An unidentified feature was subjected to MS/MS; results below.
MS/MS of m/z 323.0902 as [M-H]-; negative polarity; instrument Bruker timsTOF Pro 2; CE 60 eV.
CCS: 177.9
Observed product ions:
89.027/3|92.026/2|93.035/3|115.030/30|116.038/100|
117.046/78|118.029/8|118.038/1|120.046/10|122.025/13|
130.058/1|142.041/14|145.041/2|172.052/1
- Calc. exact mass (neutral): 324.0971
- Give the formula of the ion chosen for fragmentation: C15H11N6O3-
- Dominant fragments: 122.025 C6H4NO2-; 120.046 C7H6NO-; 117.046 C7H5N2-; 116.038 C7H4N2-; 115.030 C7H3N2-
- m/z 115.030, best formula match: C7H3N2-
- Going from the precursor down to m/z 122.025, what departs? C9H7N5O
- Best-fit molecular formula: C15H12N6O3
- Calc. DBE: 13
- Substructure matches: amide, nitro, benzene ring
- Proposed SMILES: O=C(NCc1ccc([N+](=O)[O-])cc1)c1cccc(-n2cnnn2)c1
